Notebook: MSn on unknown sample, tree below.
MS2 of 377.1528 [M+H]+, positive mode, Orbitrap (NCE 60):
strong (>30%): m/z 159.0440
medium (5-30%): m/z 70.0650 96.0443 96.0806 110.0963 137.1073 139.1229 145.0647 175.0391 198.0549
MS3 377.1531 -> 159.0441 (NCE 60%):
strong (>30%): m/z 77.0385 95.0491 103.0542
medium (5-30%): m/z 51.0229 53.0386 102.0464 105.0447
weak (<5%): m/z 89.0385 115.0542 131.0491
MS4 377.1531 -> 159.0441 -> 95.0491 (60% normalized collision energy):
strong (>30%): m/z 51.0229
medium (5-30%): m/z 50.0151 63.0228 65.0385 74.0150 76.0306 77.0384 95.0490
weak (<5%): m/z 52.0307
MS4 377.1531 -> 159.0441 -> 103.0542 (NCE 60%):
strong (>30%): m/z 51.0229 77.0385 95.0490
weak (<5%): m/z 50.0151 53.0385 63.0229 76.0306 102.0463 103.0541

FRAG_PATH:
C19H25N2O4S+ -(C9H18N2O2S)-> C10H7O2+ -(C2O2)-> C8H7+
What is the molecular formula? C19H24N2O4S
Any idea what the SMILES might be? c1cccc2c(CS(C)(=O)=O)c(C(=O)N3CCC(N4CCCC4)C3)oc12
